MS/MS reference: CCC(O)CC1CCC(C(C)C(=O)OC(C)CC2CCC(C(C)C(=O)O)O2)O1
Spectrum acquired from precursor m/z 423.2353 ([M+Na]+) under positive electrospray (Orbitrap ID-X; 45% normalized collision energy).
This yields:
'207.0994' '6', '225.1102' '9', '239.1256' '100', '423.2357' '7'
